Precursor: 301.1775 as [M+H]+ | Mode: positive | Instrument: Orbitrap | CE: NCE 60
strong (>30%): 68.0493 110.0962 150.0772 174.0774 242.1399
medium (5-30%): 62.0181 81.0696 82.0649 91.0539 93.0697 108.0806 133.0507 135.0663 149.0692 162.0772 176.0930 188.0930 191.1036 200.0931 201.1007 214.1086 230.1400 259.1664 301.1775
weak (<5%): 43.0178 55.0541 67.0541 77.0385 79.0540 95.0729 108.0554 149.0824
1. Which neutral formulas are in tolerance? C17H23F3O (+0.4 ppm), C15H20N6O (+1.2 ppm), C20H22F2 (+4.2 ppm), C13H25N4O2P (-4.3 ppm), C14H25ClN4O (-4.9 ppm); 10 CHNOPSFCl formulas within 5 ppm
2. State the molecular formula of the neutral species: C15H20N6O
3. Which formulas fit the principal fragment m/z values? 150.0772 C6H8N5+; 110.0962 C7H12N+; 68.0493 C4H6N+
4. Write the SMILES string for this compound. C1C2CN(C(C)=O)CC2N(c2ncnc3ncn(C)c23)C1C
